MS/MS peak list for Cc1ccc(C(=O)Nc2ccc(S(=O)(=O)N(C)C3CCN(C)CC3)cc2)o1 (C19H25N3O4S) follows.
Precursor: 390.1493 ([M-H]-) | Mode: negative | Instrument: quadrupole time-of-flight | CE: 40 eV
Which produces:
+++ (over 30%): 199.0641 | ++ (5 to 30%): 215.0591; 390.1503 | + (up to 5%): 117.0217
